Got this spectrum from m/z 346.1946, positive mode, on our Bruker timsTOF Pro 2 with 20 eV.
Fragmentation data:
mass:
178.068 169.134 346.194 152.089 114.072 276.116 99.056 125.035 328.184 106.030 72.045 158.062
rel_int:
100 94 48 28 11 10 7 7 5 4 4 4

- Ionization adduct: [M+H]+
- Monoisotopic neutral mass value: 345.1864
- What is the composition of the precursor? C16H26F2N3O3+
- Which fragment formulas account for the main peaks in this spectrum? 276.116 C11H16F2N3O3+; 178.068 C7H10F2NO2+; 169.134 C9H17N2O+; 152.089 C6H12F2NO+; 114.072 C6H9FN+
- Write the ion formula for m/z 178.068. C7H10F2NO2+
- Product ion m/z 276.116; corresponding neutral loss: C5H10
- Give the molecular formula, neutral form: C16H25F2N3O3
- Ring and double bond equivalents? 5
- Functional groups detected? alcohol, urea, piperidine
- Structure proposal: CCC(CC)c1cc(CNC(=O)N2CCC(F)(F)C(CO)C2)on1
